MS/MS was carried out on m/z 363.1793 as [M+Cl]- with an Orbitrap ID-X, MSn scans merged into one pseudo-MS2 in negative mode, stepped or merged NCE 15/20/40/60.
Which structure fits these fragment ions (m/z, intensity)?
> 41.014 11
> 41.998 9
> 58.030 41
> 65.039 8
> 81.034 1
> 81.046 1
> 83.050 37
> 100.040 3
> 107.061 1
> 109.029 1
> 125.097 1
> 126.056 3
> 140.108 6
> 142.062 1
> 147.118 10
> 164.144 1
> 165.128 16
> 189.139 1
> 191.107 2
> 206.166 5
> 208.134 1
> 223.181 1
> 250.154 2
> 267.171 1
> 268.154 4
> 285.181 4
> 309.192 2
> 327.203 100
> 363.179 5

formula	C15H28N4O4
smiles	CCC(CC)C(NC(C)=O)C1C(N=C(N)N)CC(C(=O)O)C1O
name	Peramivir
